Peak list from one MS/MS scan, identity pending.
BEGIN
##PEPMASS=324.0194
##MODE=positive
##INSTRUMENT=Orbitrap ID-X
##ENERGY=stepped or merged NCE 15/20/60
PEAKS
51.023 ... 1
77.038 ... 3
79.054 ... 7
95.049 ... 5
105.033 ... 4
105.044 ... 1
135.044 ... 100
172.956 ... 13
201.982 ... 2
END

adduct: [M+H]+
neutral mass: 323.0116
precursor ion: C15H12Cl2NO3+
fragments: 172.956 C7H3Cl2O+, 135.044 C8H7O2+, 79.054 C6H7+
diagnostic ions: 135.044 = methylenedioxybenzyl or methoxybenzoyl, 105.033 = benzoyl, 77.038 = phenyl
formula: C15H11Cl2NO3
rdbe: 10
class: Benzoic acids and derivatives
groups: amide; benzene ring; aryl chloride
smiles: O=C(NCc1ccc2c(c1)OCO2)c1c(Cl)cccc1Cl
name: Alda-1
